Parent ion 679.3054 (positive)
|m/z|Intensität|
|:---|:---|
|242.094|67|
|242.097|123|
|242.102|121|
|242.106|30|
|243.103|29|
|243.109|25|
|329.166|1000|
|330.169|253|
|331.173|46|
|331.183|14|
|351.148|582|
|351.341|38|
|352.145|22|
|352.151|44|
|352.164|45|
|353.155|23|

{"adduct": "[2M+Na]+", "formula": "C19H21FN2O2", "precursor_ion": "C38H42F2N4NaO4+", "fragments": "351.148 C19H21FN2NaO2+, 242.097 C15H13FNO+", "smiles": "Cc1ccc(F)cc1CNc1ccc(C(=O)N2CCOCC2)cc1", "instrument": "Bruker timsTOF Pro 2", "collision_energy": "40 eV", "ccs": "257.9"}
